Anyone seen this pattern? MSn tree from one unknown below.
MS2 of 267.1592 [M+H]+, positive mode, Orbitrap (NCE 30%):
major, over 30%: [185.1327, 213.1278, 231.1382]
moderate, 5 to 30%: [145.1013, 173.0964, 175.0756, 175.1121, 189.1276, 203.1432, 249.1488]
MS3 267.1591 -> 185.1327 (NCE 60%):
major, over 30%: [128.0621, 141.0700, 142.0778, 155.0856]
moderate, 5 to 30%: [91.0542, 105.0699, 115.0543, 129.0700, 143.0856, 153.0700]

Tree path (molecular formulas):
C15H23O4+ -(CH6O4)-> C14H17+
Composition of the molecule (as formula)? C15H22O4. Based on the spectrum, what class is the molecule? Terpene lactones. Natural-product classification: Terpenoids / Sesquiterpenoids / Guaiane sesquiterpenoids. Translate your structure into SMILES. CC1=C2CC3C(CCC3(C)O)C(C)(O)CC2OC1=O. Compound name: Zedoalactone c. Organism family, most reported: Zingiberaceae.
